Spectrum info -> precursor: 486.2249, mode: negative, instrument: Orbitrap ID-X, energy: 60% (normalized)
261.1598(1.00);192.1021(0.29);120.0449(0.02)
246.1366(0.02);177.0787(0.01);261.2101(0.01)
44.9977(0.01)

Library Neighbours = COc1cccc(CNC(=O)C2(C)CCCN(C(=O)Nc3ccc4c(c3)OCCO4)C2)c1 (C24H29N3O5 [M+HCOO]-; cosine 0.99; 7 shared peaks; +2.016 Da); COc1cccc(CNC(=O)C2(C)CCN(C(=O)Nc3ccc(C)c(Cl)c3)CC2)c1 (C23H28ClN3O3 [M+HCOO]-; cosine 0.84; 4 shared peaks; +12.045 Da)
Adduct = [M+HCOO]-
Neutral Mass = 441.2264
Candidate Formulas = C24H31N3O5 (+0.7 ppm), C12H31F4N9O2S (+2.1 ppm), C27H36ClNS (+2.3 ppm), C20H38F2NO3PS (-2.5 ppm), C14H29F6N7O2 (-4.5 ppm); 49 CHNOPSFCl formulas within 5 ppm
Formula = C24H31N3O5
Precursor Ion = C25H32N3O7-
Smiles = COc1cccc(CNC(=O)C2(C)CCCN(C(=O)Nc3cc(OC)cc(OC)c3)C2)c1
Name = N1-(3,5-DIMETHOXYPHENYL)-N3-[(3-METHOXYPHENYL)METHYL]-3-METHYLPIPERIDINE-1,3-DICARBOXAMIDE
